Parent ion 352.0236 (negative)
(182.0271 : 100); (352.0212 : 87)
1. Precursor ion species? [M+Cl]-
2. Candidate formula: C16H15NO2S2
3. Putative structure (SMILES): CC(O)(CNC(=O)c1ccsc1)c1cc2ccccc2s1
4. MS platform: Orbitrap ID-X
5. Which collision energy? NCE 20%
